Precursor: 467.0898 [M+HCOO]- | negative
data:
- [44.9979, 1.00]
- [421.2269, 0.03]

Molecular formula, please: C20H17F3N2O3S. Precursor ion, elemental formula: C21H18F3N2O5S-. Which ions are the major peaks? 44.9979 CHO2-. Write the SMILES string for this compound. OCc1cnc(SCc2cccc(C(F)(F)F)c2)n1Cc1ccc2c(c1)OCO2. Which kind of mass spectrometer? Orbitrap ID-X. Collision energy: NCE 15.
